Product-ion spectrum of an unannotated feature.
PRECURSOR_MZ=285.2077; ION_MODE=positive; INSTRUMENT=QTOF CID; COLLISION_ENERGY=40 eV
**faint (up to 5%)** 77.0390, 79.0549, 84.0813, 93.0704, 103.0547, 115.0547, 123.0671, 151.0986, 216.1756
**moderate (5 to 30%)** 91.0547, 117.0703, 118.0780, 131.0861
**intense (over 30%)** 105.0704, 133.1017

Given [M+H]+, one obtains M = 285.2077 - 1.0073 = 284.2004 Da.
Filtering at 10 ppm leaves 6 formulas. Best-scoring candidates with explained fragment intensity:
C17H24N4 +1.1 ppm, 100%
C7H22F2N10 +2.6 ppm, 86%
C14H25FN4O -2.9 ppm, 92%
C16H28O4 +5.9 ppm, 3%
Chosen: C17H24N4. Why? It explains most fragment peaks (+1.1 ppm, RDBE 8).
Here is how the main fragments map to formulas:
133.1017 C10H13+, loss of C7H12N4
118.0780 C9H10+, loss of C8H15N4
117.0703 C9H9+, loss of C8H16N4
105.0704 C8H9+, loss of C9H16N4
91.0547 C7H7+, loss of C10H18N4; benzyl/tropylium
Our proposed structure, C(C)(C)c1ccc(CN2CCCCC2c2nc[nH]n2)cc1, matches the formula C17H24N4.
No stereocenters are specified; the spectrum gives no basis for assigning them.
